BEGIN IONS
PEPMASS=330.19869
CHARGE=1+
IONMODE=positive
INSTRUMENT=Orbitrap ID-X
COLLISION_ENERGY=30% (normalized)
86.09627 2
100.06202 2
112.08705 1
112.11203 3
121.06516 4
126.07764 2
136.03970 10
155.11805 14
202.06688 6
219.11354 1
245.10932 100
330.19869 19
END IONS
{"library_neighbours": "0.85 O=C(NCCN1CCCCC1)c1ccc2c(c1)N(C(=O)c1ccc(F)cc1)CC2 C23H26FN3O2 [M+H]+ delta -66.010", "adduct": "[M+H]+", "candidate_formulas": "C10H27N5O7 (+1.1 ppm), C19H24FN3O (+3.3 ppm), C9H22F3N9O (+4.5 ppm); 12 CHNOPSFCl formulas within 5 ppm", "formula": "C19H24FN3O", "name": "4-(4-FLUOROPHENYL)-1-METHYL-N-[2-(PIPERIDIN-1-YL)ETHYL]-1H-PYRROLE-2-CARBOXAMIDE", "smiles": "Cn1cc(-c2ccc(F)cc2)cc1C(=O)NCCN1CCCCC1"}
